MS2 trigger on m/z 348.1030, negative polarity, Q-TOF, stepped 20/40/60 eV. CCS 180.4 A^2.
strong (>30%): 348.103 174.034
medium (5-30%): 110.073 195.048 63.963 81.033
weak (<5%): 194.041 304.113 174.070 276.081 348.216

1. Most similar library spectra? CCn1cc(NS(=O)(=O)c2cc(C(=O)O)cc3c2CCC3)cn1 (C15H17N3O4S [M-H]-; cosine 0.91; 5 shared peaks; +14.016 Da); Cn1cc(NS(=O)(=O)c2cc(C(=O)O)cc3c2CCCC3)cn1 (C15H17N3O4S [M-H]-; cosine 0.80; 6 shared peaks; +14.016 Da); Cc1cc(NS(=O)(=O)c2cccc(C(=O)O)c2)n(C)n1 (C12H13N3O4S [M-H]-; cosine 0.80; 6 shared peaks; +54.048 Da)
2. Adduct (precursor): [M-H]-
3. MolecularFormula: C16H19N3O4S
4. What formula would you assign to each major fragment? 195.048 C10H11O2S-, 174.034 C5H8N3O2S-, 110.073 C5H8N3-, 63.963 O2S-
5. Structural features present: carboxylic acid, sulfonamide, benzene ring, pyrazole
6. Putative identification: 4-[(1-ethyl-1H-pyrazol-4-yl)sulfamoyl]-5,6,7,8-tetrahydronaphthalene-2-carboxylic acid
7. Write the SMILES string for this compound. CCn1cc(NS(=O)(=O)c2cc(C(=O)O)cc3c2CCCC3)cn1
